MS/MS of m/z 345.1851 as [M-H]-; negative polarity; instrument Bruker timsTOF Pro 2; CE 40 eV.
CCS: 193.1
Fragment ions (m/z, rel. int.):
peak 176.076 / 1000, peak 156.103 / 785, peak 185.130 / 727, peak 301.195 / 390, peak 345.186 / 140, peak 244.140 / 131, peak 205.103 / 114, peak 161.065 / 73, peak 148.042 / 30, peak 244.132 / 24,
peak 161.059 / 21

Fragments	301.195 C15H29N2O2S-, 244.140 C12H22NO2S-, 185.130 C9H17N2O2-, 176.076 C7H14NO2S-, 161.065 C7H13O2S-, 156.103 C8H14NO2-
Formula	C16H30N2O4S
Smiles	CCN(CC(=O)O)C1CCN(S(=O)(=O)CC2CCCCC2)CC1
